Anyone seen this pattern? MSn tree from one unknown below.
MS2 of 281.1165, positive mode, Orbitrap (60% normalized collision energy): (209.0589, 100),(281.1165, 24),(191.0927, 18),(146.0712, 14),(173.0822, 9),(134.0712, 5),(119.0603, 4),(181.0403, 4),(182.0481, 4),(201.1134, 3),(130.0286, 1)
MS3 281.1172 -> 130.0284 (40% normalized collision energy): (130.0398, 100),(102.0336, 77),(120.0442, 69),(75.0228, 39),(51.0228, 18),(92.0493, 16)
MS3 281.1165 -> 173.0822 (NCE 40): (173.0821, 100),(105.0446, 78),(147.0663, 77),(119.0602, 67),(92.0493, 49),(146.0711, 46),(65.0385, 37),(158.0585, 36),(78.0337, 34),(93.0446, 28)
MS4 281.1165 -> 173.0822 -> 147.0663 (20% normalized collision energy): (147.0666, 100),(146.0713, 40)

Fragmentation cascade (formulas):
C13H18ClN4O+ -(C4H9ClO)-> C9H9N4+ -(C2H2)-> C7H7N4+
Question: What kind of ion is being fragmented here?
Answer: [M+H]+
Question: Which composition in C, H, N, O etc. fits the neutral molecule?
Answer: C13H17ClN4O
Question: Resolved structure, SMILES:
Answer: Cc1nn(C)c2nc(N3CCC(O)CC3)cc(Cl)c12
